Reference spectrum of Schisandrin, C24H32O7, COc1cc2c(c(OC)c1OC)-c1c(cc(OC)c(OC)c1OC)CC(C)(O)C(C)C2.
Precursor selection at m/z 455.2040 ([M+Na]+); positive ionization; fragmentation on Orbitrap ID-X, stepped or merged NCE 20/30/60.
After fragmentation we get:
strong (>30%): 205.1224 [C13H17O2+] 383.1492 [C22H23O6+] 455.2049 [C24H32NaO7+]
medium (5-30%): 149.0598 [C9H9O2+] 163.0750 [C10H11O2+] 203.1080
